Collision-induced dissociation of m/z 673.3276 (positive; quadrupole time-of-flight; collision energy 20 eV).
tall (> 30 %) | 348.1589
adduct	[2M+Na]+
formula	C17H24FNO4
